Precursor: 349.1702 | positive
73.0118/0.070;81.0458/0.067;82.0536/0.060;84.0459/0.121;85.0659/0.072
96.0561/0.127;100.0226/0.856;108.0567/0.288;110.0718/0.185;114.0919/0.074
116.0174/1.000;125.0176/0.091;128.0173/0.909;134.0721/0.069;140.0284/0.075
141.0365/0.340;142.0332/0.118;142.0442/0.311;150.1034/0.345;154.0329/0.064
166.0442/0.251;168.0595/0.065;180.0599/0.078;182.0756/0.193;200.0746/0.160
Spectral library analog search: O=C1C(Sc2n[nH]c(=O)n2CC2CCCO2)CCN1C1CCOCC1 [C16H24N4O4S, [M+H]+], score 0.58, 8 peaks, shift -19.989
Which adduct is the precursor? [M+H]+
Formulas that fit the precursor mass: C12H19F3N8O (-1.3 ppm), C17H24N4O2S (+2.7 ppm), C12H25ClN8S (+5.1 ppm), C10H27ClFN6O2P (+6.8 ppm), C19H25ClN2O2 (+7.1 ppm); 55 CHNOPSFCl formulas within 10 ppm
Give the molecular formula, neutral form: C17H24N4O2S
Peak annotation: 150.1034 C8H12N3+; 141.0365 C7H9OS+; 128.0173 C5H6NOS+; 116.0174 C4H6NOS+; 100.0226 C4H6NS+
Structure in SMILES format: C1(Sc2nnc(C3CC3)n2C2CC2)CCN(C2CCOCC2)C1=O
Instrument: Bruker timsTOF Pro 2
Collision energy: 60 eV
CCS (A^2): 187.0
